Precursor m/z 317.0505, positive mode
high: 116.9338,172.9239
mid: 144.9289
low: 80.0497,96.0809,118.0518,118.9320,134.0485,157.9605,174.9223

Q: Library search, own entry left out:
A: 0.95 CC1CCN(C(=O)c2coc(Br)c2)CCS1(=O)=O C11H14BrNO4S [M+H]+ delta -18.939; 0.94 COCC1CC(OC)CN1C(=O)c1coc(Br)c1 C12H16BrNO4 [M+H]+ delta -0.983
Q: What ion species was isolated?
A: [M+H]+
Q: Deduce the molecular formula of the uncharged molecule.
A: C12H17BrN2O3
Q: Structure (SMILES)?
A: COC1CCN(C(=O)c2coc(Br)c2)C(CN)C1
Q: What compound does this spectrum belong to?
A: 1-[1-(5-bromofuran-3-carbonyl)-4-methoxypiperidin-2-yl]methanamine
Q: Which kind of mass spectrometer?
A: Bruker timsTOF Pro 2
Q: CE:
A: 60 eV
Q: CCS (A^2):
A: 166.5
